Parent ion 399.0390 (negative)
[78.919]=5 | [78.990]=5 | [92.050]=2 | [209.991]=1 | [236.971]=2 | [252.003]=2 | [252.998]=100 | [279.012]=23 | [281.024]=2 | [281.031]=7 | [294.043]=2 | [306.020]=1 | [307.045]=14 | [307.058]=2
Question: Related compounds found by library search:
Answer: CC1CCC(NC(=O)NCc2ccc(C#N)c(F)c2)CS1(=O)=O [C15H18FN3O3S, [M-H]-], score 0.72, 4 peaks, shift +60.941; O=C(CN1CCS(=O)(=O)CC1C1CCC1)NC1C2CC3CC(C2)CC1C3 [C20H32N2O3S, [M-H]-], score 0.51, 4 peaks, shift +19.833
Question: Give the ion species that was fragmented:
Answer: [M-H]-
Question: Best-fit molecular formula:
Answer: C16H21BrN2O3S
Question: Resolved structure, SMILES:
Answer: O=C(CN1CCS(=O)(=O)CC1)NC1(c2ccc(Br)cc2)CCC1
Question: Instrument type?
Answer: Bruker timsTOF Pro 2
Question: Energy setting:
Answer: 40 eV
Question: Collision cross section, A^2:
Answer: 182.9
